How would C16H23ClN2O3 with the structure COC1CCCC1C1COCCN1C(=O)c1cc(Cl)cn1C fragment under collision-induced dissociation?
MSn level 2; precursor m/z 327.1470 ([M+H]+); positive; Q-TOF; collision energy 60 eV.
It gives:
78.0346:139[C5H4N+] 79.0421:69[C5H5N+] 86.9999:159 111.9951:21[C5H3ClN+] 114.0111:352[C5H5ClN+] 142.0063:999[C6H5ClNO+]
CCS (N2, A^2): 172.0
